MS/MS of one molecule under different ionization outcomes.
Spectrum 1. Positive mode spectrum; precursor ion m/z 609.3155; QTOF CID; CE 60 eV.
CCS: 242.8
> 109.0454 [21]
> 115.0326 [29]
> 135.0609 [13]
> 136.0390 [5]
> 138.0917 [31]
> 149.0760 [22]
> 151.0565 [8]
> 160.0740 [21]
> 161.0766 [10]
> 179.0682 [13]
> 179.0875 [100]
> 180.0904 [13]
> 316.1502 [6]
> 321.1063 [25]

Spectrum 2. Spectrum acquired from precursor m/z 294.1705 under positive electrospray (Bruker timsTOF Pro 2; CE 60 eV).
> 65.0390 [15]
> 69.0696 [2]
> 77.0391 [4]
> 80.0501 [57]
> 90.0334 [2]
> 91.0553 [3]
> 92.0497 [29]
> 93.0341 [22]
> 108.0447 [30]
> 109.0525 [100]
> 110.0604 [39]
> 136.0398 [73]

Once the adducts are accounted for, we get 293.1631 from 609.3155 as [2M+Na]+; 293.1632 from 294.1705 as [M+H]+.
Predicted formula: C16H23NO4. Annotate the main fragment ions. from the [M+H]+ precursor, 136.0398 C7H6NO2+; 110.0604 C6H8NO+; 109.0525 C6H7NO+; 108.0447 C6H6NO+; 80.0501 C5H6N+. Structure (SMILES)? CCOc1ccccc1NC(=O)CC(CC)(CC)C(=O)O.
